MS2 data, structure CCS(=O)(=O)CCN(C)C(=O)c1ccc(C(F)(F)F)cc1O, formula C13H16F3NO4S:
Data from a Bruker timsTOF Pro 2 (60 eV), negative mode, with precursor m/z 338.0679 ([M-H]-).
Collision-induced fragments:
161.022   100
121.010   28
141.016   18
73.010   8
63.963   6
93.016   5
93.002   3
113.020   2
CCS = 167.6
